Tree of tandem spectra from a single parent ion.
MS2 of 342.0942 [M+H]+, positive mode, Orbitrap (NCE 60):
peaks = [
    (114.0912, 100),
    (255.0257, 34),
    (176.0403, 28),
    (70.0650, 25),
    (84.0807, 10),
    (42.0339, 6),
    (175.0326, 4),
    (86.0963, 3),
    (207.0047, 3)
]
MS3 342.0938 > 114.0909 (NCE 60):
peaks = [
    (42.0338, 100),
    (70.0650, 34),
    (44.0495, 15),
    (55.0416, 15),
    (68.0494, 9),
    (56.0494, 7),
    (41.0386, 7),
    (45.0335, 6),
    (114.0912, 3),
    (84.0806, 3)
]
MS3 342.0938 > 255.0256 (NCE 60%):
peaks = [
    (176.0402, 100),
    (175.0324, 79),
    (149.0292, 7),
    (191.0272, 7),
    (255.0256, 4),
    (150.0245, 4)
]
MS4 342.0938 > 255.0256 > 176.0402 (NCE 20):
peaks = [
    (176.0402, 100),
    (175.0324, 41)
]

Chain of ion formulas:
C14H20N3O3S2+ -(C8H8N2O2S2)-> C6H12NO+
C14H20N3O3S2+ -(C4H9NO)-> C10H11N2O2S2+ -(CH3O2S)-> C9H8N2S+
Write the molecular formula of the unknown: C14H19N3O3S2
Annotated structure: CS(=O)(=O)c1cccc2sc(NCCN3CCOCC3)nc12
